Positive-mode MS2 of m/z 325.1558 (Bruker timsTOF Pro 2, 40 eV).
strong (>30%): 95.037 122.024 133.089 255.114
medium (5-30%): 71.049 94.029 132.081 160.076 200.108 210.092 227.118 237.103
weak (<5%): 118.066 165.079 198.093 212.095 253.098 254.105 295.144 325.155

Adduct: [M+H]+
Formula: C19H20N2O3
Smiles: Cc1cccc2c1CCN2C(=O)c1ccnc(OC2CCOC2)c1
